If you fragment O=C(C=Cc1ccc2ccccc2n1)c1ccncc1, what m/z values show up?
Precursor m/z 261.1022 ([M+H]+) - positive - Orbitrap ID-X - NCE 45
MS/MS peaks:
strong (>30%): 233.1080 106.0286
medium (5-30%): 232.1003 261.1031 78.0337 243.0925 80.0493 206.0969 218.0845 117.0573 217.0893 182.0605 231.0924 167.0731 242.0846
weak (<5%): 219.0924 154.0653 216.0815 146.0601 128.0495
